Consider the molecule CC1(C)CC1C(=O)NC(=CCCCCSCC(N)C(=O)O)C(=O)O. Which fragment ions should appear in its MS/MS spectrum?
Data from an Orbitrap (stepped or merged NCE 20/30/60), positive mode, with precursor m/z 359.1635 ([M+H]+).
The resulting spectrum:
+++ (above 30% of base peak): m/z 97.0646
++ (5-30%): m/z 69.0696	79.0540	98.0962	113.0418	130.0684	202.0899	219.1167
+ (below 5%): m/z 41.0385	43.0178	55.0177	67.0540	96.0806	115.0575	156.0843	200.0743	263.1068	273.9970	359.1641
